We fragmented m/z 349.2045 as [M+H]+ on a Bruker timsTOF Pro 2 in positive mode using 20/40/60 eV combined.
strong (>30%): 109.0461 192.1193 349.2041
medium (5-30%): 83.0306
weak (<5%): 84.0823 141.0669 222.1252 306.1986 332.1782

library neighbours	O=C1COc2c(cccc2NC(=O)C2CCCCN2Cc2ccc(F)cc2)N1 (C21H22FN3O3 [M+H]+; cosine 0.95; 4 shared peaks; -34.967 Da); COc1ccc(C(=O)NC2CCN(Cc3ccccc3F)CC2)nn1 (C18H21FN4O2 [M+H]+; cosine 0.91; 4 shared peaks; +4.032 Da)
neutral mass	348.1962
formula	C18H25FN4O2
fragments	332.1782 C18H23FN3O2+; 192.1193 C12H15FN+; 109.0461 C7H6F+; 84.0823 C5H10N+
neutral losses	H3N (ammonia) to 332.1782
smiles	NC(=O)N1CCC(NC(=O)C2CCCCN2Cc2ccc(F)cc2)C1
